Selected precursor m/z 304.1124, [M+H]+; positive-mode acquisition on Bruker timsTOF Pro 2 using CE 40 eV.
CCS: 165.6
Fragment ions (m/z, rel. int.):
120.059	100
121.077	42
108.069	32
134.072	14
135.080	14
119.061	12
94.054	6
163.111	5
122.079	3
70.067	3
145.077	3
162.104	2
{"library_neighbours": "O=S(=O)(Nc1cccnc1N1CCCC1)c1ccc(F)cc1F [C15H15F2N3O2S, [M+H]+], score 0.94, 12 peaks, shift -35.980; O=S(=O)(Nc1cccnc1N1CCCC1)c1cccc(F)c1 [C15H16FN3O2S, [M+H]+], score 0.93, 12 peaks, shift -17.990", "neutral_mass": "303.1041", "candidate_formulas": "C10H20F2NO5P (+1.3 ppm), C15H17N3O2S (+3.2 ppm), C12H15F2N3O4 (+6.8 ppm), C9H20Cl2FN5O (+7.4 ppm); 45 CHNOPSFCl formulas within 10 ppm", "formula": "C15H17N3O2S", "smiles": "O=S(=O)(Nc1cccnc1N1CCCC1)c1ccccc1"}
